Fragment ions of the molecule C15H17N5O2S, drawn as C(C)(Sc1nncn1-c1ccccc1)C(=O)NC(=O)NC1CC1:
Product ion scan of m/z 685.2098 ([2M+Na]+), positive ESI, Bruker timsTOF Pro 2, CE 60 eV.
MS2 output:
| m/z | rel. int. | ion |
|---|---|---|
| 297.0419 | 6 | C12H10N4NaO2S+ |
| 271.0624 | 4 | C11H12N4NaOS+ |
| 254.0360 | 67 | C11H9N3NaOS+ |
| 232.0543 | 100 | C11H10N3OS+ |
